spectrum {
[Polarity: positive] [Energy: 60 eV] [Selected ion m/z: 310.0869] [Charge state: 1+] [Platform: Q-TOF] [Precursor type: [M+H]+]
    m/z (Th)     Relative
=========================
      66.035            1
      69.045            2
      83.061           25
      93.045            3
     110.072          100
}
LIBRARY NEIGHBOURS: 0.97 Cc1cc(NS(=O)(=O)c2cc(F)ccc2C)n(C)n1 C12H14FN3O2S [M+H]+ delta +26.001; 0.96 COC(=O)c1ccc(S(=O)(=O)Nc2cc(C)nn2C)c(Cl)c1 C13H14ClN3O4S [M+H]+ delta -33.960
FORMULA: C13H15N3O4S
GROUPS: ester; methoxy; sulfonamide; benzene ring; pyrazole
SMILES: COC(=O)c1ccc(S(=O)(=O)Nc2cc(C)nn2C)cc1
